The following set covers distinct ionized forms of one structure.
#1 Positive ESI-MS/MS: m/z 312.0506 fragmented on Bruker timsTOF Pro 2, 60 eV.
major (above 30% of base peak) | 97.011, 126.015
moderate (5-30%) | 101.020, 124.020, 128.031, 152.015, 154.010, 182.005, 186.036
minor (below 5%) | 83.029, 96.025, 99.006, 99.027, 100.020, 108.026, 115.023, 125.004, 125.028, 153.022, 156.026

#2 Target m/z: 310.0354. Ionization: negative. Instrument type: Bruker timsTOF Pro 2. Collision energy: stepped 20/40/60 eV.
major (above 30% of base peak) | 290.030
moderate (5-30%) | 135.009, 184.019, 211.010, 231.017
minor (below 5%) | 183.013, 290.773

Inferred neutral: 311.0433 from 312.0506 as [M+H]+; 311.0427 from 310.0354 as [M-H]-
Question: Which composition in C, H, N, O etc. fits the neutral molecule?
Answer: C14H11F2NO3S
Question: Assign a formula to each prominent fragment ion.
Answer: from the [M+H]+ precursor, 182.005 C8H2F2NO2+; 152.015 C7H3FNO2+; 128.031 C6H4F2N+; 126.015 C6H2F2N+; 97.011 C5H5S+
Question: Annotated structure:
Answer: COC(=O)c1cc(NC(=O)Cc2ccsc2)c(F)cc1F
